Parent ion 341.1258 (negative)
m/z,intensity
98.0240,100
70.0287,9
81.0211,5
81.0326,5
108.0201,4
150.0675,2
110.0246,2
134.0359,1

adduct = [M-H]-
candidate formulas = C17H18N4O4 (+0.8 ppm), C12H21F3N4O2S (-1.9 ppm), C17H23FO4S (+8.7 ppm); 67 CHNOPSFCl formulas within 10 ppm
formula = C17H18N4O4
smiles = O=C(O)Cn1ccc(NC(=O)C2CC(=O)N(Cc3ccccc3)C2)n1
instrument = Bruker timsTOF Pro 2
collision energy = 60 eV
ccs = 178.2
